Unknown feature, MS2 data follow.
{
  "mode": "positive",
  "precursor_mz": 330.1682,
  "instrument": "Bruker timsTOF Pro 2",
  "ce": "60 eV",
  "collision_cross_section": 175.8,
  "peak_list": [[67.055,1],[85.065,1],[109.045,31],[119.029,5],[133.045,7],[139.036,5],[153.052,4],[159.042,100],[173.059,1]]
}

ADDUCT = [M+H]+
NEUTRAL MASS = 329.1603
FORMULA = C17H22F3NO2
SMILES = CC(C)C(NC(=O)C1CCOCC1)c1cccc(C(F)(F)F)c1
